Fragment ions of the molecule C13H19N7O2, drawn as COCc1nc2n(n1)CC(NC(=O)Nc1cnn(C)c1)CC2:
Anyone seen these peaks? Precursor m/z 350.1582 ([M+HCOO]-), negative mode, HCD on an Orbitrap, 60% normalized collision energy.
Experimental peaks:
peaks = [(41.9981, 51), (44.9977, 100), (80.0500, 4), (81.0327, 4), (96.0562, 9), (110.0719, 3), (125.0589, 4), (126.0667, 5), (140.0824, 3), (164.0823, 16), (167.0932, 9), (181.1089, 41)]
